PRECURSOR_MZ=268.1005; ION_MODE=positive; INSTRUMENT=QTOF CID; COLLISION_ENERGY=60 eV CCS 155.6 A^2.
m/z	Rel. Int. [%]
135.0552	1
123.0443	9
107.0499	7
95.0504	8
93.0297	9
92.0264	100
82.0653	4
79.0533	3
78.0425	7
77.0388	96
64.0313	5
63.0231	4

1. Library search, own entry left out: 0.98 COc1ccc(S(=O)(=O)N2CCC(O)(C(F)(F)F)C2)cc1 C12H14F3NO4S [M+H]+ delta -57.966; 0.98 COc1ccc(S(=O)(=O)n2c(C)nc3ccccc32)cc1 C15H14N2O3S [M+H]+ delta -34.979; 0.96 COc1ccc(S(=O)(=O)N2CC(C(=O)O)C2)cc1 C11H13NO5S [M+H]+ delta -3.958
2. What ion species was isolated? [M+H]+
3. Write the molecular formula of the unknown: C13H17NO3S
4. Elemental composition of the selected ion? C13H18NO3S+
5. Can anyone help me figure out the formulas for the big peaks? 107.0499 C7H7O+; 95.0504 C6H7O+; 92.0264 C6H4O+; 82.0653 C5H8N+; 79.0533 C6H7+; 77.0388 C6H5+; 64.0313 C5H4+; 63.0231 C5H3+
6. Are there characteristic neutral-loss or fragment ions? 77.0388 = phenyl
7. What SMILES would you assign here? O=S(=O)(c1ccc(OC)cc1)N1CC=C(C)CC1
